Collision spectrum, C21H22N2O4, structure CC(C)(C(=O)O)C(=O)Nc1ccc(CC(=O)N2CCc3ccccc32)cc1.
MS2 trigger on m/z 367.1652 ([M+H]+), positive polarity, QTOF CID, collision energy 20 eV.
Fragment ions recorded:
mz: 367.1660,323.1764,253.1344,349.1555,120.0815,176.1080,305.1650,204.1032,279.1133,293.1652
norm. int.: 100,76,55,29,18,11,7,2,2,2
